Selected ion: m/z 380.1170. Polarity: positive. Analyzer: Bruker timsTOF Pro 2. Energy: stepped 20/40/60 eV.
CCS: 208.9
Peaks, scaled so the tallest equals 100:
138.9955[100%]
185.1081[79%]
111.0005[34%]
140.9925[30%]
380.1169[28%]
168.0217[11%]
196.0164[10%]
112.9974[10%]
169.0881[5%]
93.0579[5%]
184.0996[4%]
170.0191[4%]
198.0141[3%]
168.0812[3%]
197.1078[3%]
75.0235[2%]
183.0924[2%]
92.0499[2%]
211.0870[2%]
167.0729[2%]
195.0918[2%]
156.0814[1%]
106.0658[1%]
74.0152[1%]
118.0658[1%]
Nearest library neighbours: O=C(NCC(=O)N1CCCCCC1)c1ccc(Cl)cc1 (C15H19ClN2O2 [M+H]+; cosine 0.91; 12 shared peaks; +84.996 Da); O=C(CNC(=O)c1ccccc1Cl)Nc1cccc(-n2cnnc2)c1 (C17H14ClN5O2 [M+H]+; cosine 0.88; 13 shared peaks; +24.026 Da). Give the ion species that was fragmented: [M+H]+. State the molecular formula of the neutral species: C21H18ClN3O2. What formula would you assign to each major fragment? 196.0164 C9H7ClNO2+; 185.1081 C12H13N2+; 168.0217 C8H7ClNO+; 138.9955 C7H4ClO+; 111.0005 C6H4Cl+. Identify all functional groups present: amide, benzene ring, pyridine, aryl chloride. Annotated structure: O=C(CNC(=O)c1cccc(Cl)c1)Nc1ccc(Cc2ccncc2)cc1. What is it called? 2-[(3-chlorophenyl)formamido]-N-{4-[(pyridin-4-yl)methyl]phenyl}acetamide.
